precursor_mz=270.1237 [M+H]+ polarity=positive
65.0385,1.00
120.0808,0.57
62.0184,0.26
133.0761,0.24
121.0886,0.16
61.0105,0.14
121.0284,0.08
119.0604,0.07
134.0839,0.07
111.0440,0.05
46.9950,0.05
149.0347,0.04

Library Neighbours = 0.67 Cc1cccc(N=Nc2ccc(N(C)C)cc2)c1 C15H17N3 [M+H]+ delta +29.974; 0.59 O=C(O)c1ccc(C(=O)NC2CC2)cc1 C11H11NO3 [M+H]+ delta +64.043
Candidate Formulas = C15H15N3O2 (0.0 ppm), C8H15N9S (-2.6 ppm), C10H16ClN7 (+3.2 ppm), C10H18F3N3S (-3.5 ppm), C9H21Cl2N5 (-3.6 ppm); 10 CHNOPSFCl formulas within 5 ppm
Formula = C15H15N3O2
Precursor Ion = C15H16N3O2+
Fragments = 133.0761 C8H9N2+, 121.0886 C8H11N+, 121.0284 C7H5O2+, 120.0808 C8H10N+, 119.0604 C7H7N2+
Smiles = CN(C)c1ccc(N=Nc2ccc(C(=O)O)cc2)cc1
Instrument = Orbitrap ID-X
Collision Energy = 60% (normalized)
